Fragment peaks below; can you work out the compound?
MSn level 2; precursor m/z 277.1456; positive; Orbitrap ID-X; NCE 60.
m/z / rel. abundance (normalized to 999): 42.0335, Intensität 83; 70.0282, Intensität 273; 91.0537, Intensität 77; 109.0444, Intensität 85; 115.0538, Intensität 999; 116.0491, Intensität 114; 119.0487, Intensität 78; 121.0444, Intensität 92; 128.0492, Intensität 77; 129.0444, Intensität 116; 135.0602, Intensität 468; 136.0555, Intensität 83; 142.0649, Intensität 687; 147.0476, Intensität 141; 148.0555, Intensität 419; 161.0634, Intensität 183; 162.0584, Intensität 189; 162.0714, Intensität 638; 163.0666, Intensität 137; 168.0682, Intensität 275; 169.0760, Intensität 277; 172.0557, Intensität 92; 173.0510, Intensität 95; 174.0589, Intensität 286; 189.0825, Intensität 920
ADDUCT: [M+H]+
FORMULA: C14H17FN4O
SMILES: CCNC(=O)NC(C)c1ccc(-n2cccn2)c(F)c1
